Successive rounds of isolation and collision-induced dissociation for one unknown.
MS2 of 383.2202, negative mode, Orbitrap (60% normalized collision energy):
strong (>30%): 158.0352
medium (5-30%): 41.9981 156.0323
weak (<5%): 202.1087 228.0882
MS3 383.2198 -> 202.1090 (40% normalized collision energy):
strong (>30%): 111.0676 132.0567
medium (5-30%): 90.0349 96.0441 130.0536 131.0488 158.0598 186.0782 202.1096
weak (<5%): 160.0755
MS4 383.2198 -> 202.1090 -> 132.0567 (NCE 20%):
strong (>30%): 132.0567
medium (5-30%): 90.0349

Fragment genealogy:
C20H27N6O2- -(C10H15NO2)-> C10H12N5-
1. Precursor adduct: [M-H]-
2. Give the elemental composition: C20H28N6O2
3. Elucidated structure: CN(C)c1ncn(-c2cccc(NC(=O)N3CCC(C4CCOCC4)C3)c2)n1
